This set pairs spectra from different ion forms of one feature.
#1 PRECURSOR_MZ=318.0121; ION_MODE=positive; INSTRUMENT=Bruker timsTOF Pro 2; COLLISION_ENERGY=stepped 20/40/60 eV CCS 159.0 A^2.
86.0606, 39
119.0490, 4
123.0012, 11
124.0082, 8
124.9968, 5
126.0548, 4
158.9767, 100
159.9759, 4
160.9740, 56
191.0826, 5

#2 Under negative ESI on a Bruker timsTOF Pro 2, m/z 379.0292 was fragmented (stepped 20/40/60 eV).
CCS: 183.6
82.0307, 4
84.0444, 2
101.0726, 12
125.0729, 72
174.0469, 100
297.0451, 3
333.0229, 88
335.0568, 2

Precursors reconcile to 334.0314 from 318.0121 as [M+H-NH3]+, 334.0310 from 379.0292 as [M+HCOO]-.
Which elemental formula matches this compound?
C13H16Cl2N2O2S
Determine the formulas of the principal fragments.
from the [M+HCOO]- precursor, 333.0229 C13H15Cl2N2O2S-; 174.0469 C6H10N2O2S-; 125.0729 C6H9N2O-; 101.0726 C4H9N2O-; 82.0307 C4H4NO-
Write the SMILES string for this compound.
NC(=O)CCCNC(=O)CSCc1ccc(Cl)cc1Cl
